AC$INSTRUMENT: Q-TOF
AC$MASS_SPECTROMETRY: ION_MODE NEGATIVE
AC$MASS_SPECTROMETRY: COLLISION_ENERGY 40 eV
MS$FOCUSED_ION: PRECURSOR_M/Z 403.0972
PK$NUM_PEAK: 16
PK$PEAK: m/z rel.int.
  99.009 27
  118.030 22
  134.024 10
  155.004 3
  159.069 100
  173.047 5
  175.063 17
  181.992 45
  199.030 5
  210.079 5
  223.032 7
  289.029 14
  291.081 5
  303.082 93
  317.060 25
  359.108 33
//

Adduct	[M-H]-
Formula	C19H20N2O6S
Smiles	CCOc1cccc(NS(=O)(=O)c2ccc(N3CC(C(=O)O)CC3=O)cc2)c1
Name	1-{4-[(3-ethoxyphenyl)sulfamoyl]phenyl}-5-oxopyrrolidine-3-carboxylic acid
